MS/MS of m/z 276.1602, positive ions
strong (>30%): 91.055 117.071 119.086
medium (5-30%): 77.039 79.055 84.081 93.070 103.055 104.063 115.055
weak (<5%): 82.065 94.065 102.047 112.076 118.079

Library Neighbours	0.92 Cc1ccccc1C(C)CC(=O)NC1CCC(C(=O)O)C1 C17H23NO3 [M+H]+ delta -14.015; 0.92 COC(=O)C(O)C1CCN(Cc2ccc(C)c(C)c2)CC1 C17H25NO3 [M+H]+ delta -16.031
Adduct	[M+H]+
Formula	C16H21NO3
Smiles	C1CN(C(=O)C(C)c2cccc(C)c2)CCC1C(=O)O
Instrument	Bruker timsTOF Pro 2
Collision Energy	60 eV
